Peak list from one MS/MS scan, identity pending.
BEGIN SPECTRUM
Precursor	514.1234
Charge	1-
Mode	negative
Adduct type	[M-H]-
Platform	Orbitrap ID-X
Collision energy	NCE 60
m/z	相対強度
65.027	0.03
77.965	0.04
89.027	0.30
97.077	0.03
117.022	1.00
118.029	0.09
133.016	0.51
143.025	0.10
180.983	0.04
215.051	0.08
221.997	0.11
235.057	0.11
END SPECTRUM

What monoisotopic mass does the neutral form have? 515.1326. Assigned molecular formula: C25H23F2N3O5S. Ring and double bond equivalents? 15. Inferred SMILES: CC(C)(C)NC(=O)NS(=O)(=O)c1cc(C#N)ccc1Oc1cccc(-c2ccc(OC(F)F)cc2)c1.
